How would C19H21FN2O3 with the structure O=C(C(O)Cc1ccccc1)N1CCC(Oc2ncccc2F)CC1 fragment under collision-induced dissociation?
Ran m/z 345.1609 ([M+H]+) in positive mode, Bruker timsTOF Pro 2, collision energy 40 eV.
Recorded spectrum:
mz 84.0814 | h 1.000 | ann C5H10N+; mz 114.0356 | h 0.366 | ann C5H5FNO+; mz 121.0654 | h 0.236; mz 110.0606 | h 0.207 | ann C6H8NO+; mz 103.0548 | h 0.198 | ann C8H7+; mz 67.0549 | h 0.089 | ann C5H7+; mz 82.0659 | h 0.078 | ann C5H8N+; mz 186.1281 | h 0.064 | ann C13H16N+
CCS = 181.8
